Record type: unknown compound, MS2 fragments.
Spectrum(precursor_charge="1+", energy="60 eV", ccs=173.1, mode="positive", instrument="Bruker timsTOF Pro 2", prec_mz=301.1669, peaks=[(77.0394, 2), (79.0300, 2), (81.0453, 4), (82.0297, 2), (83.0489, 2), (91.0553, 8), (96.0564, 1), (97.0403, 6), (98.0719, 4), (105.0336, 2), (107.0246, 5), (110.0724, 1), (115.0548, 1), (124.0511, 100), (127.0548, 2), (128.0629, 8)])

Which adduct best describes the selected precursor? [M+H]+. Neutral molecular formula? C16H20N4O2. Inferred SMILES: Cn1ncc(C(=O)NCC2CCOC2c2ccccc2)c1N.
